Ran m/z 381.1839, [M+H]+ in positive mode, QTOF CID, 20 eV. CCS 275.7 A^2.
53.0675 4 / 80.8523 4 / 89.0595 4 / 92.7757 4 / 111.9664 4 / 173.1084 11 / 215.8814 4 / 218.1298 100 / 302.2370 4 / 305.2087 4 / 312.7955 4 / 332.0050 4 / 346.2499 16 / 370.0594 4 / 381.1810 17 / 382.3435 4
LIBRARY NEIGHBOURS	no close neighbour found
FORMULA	C20H21FN6O
FRAGMENTS	218.1298 C12H16N3O+
SMILES	NC(=O)C1CCN(c2ncccc2CNc2ncnc3c(F)cccc23)CC1
NAME	1-(3-{[(8-fluoroquinazolin-4-yl)amino]methyl}pyridin-2-yl)piperidine-4-carboxamide
